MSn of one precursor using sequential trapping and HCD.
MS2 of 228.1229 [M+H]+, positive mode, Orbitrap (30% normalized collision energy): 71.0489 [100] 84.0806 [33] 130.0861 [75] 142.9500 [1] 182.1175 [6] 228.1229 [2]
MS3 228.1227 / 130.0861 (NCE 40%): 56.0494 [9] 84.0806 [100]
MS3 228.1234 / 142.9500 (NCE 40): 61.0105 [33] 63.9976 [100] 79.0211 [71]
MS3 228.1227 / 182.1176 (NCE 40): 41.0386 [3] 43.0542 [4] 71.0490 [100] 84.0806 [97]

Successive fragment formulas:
C11H18NO4+, minus C5H6O2 gives C6H12NO2+
C11H18NO4+, minus CH2O2 gives C10H16NO2+
Chemical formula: C11H17NO4. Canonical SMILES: O=C(O)C1CCCCN1C(=O)C1CCCO1.
